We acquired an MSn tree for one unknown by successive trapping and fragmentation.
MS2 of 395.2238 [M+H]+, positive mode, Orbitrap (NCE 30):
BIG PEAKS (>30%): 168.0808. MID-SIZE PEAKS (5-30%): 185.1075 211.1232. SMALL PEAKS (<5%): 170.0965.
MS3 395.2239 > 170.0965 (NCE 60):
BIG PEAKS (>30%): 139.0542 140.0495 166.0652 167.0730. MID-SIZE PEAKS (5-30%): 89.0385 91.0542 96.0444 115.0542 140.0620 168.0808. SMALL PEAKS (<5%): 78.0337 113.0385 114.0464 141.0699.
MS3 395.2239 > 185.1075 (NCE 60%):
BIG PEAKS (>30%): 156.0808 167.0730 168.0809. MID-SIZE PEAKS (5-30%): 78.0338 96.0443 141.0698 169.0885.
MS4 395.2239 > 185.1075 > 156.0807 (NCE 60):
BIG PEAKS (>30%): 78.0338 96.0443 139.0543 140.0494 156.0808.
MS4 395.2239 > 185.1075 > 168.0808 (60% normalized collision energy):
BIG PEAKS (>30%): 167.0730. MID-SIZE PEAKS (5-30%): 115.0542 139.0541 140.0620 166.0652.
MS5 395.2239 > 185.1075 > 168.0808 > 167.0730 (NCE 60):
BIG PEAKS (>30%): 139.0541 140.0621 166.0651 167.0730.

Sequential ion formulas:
C26H27N4+ -(C14H15N3)-> C12H12N+
C26H27N4+ -(C14H14N2)-> C12H13N2+ -(CH3N)-> C11H10N+
C26H27N4+ -(C14H14N2)-> C12H13N2+ -(H3N)-> C12H10N+ -(H)-> C12H9N+
1. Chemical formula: C26H26N4
2. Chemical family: Pyridines and derivatives / Phenylpyridines
3. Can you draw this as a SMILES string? c1ccc(-c2ccc(CNCCNCc3ccc(-c4ccccn4)cc3)cc2)nc1
